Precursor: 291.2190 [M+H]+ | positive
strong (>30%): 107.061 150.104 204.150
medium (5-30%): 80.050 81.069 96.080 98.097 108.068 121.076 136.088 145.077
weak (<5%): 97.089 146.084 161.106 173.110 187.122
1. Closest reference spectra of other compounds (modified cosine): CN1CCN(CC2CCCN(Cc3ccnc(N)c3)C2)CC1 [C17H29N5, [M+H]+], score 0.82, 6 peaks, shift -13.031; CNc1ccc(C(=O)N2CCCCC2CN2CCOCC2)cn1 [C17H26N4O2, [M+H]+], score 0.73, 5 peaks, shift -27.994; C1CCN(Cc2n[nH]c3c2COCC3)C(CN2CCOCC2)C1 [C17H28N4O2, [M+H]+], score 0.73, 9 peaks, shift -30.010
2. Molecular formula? C16H26N4O
3. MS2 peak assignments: 204.150 C12H18N3+, 150.104 C8H12N3+, 136.088 C7H10N3+, 121.076 C7H9N2+, 108.068 C6H8N2+, 107.061 C6H7N2+, 96.080 C6H10N+, 80.050 C5H6N+
4. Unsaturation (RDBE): 6
5. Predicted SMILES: Nc1cc(CN2CCCCC2CN2CCOCC2)ccn1
6. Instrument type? Bruker timsTOF Pro 2
7. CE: 40 eV
